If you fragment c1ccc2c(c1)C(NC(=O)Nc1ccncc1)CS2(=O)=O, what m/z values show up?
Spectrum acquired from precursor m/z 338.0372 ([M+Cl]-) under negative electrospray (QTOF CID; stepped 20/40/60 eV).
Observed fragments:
182.028 (999, C8H8NO2S-), 144.046 (651, C9H6NO-), 93.046 (590, C5H5N2-), 302.062 (227, C14H12N3O3S-)
Collision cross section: 175.9
